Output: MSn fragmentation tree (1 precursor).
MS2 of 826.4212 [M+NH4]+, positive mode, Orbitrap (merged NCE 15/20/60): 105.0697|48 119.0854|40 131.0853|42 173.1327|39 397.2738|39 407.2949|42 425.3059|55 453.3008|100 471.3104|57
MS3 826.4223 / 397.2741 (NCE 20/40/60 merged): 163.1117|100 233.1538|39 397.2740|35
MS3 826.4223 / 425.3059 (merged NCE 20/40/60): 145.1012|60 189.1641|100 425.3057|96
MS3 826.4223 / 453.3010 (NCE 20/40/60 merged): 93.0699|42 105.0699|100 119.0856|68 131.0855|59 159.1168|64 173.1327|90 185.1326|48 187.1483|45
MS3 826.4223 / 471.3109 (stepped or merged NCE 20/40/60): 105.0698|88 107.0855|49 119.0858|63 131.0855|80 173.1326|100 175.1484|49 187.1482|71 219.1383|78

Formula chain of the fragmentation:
C41H64NO16+, minus C15H27NO13 gives C26H37O3+
C41H64NO16+, minus C13H23NO13 gives C28H41O3+
C41H64NO16+, minus C12H23NO12 gives C29H41O4+
C41H64NO16+, minus C12H21NO11 gives C29H43O5+
{"formula": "C41H60O16", "smiles": "C=C1CCC2(C(=O)OC3OC(CO)C(O)C(O)C3O)CCC3(C)C(=CCC4C5(C)CC(O)C(OC6OC(C(=O)O)C(O)C(O)C6O)C(C)(C=O)C5CCC43C)C2C1"}
